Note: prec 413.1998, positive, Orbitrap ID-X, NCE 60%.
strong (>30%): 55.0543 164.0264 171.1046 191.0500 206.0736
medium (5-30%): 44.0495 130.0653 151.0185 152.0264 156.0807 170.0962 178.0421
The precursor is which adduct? [M+H]+
Formula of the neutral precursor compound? C24H29ClN2O2
Class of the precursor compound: Indoles
Candidate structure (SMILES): c1cccc(OCC2CC2)c1OCCNC(C)(C)Cc1c[nH]c2ccc(Cl)cc12
